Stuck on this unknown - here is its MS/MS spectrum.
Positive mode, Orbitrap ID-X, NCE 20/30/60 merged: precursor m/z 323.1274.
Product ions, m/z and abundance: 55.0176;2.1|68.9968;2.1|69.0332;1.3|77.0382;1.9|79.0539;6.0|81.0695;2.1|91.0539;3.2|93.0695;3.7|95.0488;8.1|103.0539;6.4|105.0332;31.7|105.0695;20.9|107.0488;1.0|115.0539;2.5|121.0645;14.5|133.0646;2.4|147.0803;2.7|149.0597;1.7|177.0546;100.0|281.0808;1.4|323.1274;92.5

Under [M+H]+, neutral M equals 323.1274 - 1.0073 = 322.1201 Da.
30 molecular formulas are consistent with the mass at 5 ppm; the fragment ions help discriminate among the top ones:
C20H18O4 -1.2 ppm, 100%
C15H19ClN4O2 +1.5 ppm, 99%
C13H18N6O2S -3.3 ppm, 100%
C17H19FO5 -4.7 ppm, 100%
Coverage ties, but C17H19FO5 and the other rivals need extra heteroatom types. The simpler C20H18O4 is right (-1.2 ppm; RDBE 12).
MS2 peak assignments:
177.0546 C10H9O3+, loss of C10H10O
121.0645 C8H9O+, loss of C12H10O3
105.0695 C8H9+, loss of C12H10O4
105.0332 C7H5O+, loss of C13H14O3; benzoyl
103.0539 C8H7+, loss of C12H12O4
Structural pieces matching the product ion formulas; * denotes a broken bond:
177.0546 *Oc1ccc2c(C)cc(=O)oc2c1
121.0645 *C(*)C(=O)c1ccccc1
105.0332 *C(=O)c1ccccc1
Formula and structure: C20H18O4; O(c1ccc2c(C)cc(=O)oc2c1)C(CC)C(=O)c1ccccc1
